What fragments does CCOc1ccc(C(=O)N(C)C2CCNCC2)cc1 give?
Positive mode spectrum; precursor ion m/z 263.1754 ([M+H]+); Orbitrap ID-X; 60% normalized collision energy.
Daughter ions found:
ProductMz  I(rel)  Ion
55.0544  4  C4H7+
56.0496  3  C3H6N+
65.0388  7  C5H5+
84.0810  3  C5H10N+
111.0445  11
121.0289  100  C7H5O2+
149.0605  13  C9H9O2+
